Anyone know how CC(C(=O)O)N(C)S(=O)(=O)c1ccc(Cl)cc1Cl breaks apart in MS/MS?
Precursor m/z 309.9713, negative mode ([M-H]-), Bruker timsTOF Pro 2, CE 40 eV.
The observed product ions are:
100.041 49
144.961 999
157.960 33
173.954 42
173.989 25
208.923 290
237.951 133
